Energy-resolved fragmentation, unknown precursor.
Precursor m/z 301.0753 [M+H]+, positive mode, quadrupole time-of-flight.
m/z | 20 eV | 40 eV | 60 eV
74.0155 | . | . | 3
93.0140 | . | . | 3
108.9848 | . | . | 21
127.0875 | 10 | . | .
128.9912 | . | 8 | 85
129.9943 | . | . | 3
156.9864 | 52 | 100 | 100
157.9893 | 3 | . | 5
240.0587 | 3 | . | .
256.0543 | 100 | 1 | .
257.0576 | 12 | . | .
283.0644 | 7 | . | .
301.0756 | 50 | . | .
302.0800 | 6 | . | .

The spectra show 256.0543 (C12H12ClFNO2+) as the strongest signal at low energy, with 156.9864 (C7H3ClFO+) taking its place at high energy.
Q: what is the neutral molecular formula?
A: C13H14ClFN2O3
Q: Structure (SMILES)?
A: NC(=O)C1(O)CCCN(C(=O)c2ccc(Cl)cc2F)C1
